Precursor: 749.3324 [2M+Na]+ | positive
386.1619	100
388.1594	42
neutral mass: 363.1714
formula: C19H26ClN3O2
instrument: Bruker timsTOF Pro 2
collision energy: 40 eV
ccs: 256.6
